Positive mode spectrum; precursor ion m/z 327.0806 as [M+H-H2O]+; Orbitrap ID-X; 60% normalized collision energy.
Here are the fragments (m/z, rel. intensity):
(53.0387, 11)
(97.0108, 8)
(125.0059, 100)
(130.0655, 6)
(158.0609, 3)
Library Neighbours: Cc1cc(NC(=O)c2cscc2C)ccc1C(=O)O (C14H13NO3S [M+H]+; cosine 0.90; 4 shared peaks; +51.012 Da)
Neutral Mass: 344.0831
Candidate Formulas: C9H16Cl2F2N8 (-1.2 ppm), C17H16N2O4S (+2.4 ppm), C10H11ClF2N10 (+4.1 ppm); 50 CHNOPSFCl formulas within 5 ppm
Formula: C17H16N2O4S
Fragments: 130.0655 C9H8N+; 125.0059 C6H5OS+; 97.0108 C5H5S+
Name: 2-{3-hydroxy-3-[2-(5-methylthiophen-2-yl)-2-oxoethyl]-2-oxo-2,3-dihydro-1H-indol-1-yl}acetamide
Smiles: Cc1ccc(C(=O)CC2(O)C(=O)N(CC(N)=O)c3ccccc32)s1
